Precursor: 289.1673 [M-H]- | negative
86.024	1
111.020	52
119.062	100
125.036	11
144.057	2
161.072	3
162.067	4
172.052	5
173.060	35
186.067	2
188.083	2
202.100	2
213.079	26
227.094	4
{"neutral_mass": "290.1743", "formula": "C15H22N4O2", "fragments": "227.094 C12H11N4O-; 213.079 C11H9N4O-; 162.067 C8H8N3O-; 125.036 C5H5N2O2-; 119.062 C7H7N2-", "smiles": "CCC(NC(=O)c1cnc(C2CC2)nc1)(C(N)=O)C(C)C", "instrument": "Bruker timsTOF Pro 2", "collision_energy": "60 eV", "ccs": "173.1"}
